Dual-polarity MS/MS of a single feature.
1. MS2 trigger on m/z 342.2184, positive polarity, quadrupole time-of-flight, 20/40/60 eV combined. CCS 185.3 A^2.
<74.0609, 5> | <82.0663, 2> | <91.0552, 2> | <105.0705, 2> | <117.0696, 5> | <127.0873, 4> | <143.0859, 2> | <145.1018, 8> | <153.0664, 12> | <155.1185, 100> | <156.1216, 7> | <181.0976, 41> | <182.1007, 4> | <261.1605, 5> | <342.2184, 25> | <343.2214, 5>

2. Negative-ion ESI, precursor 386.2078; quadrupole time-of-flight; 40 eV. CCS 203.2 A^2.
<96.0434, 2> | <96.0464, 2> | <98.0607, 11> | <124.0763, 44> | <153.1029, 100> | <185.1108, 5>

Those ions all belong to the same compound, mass 341.2111 from 342.2184 as [M+H]+; 341.2096 from 386.2078 as [M+HCOO]-.
FORMULA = C20H27N3O2
FRAGMENTS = from the [M+HCOO]- precursor, 153.1029 C8H13N2O-, 124.0763 C7H10NO-, 98.0607 C5H8NO-
SMILES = CC1(CNC(=O)N2CC(NC(=O)C3CCC3)C2)Cc2ccccc2C1
